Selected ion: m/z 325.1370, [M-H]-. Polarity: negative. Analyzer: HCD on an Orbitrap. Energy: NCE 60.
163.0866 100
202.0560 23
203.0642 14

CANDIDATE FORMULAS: C18H24ClFO2 (-1.9 ppm), C19H22N2OS (-3.1 ppm), C11H24ClFN6S (-4.0 ppm), C12H27N2O4PS (+4.2 ppm), C11H20F6N2O2 (+4.2 ppm); 23 CHNOPSFCl formulas within 5 ppm
FORMULA: C19H22N2OS
SMILES: CCc1ccc(-c2csc(NC(=O)C3CC4CCC3C4)n2)cc1
